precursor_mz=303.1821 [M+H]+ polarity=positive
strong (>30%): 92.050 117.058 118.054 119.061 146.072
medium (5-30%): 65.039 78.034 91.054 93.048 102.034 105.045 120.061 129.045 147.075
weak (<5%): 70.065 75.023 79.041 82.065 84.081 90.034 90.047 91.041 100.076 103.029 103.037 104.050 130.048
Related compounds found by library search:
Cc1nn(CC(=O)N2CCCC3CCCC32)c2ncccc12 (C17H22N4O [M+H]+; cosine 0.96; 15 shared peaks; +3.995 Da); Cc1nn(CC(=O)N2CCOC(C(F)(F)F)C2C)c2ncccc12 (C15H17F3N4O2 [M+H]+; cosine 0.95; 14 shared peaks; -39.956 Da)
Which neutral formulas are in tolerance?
C16H22N4O2 (+1.8 ppm), C13H23FN4O3 (-2.0 ppm), C13H26ClF3N2 (+3.8 ppm), C15H27ClN2O2 (-4.2 ppm), C11H23ClN8 (+4.6 ppm); 16 CHNOPSFCl formulas within 10 ppm
Give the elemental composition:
C16H22N4O2
Key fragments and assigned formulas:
146.072 C8H8N3+; 129.045 C8H5N2+; 100.076 C5H10NO+; 92.050 C6H6N+; 82.065 C5H8N+; 78.034 C5H4N+; 70.065 C4H8N+; 65.039 C5H5+
What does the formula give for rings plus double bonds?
8
Moieties:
amide, pyridine, pyrrolidine, pyrazole
Which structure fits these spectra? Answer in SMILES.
CC(C)OC1CCN(C(=O)Cn2nc(C)c3cccnc32)C1
MS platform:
Bruker timsTOF Pro 2
Which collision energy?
60 eV
Collision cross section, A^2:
175.0
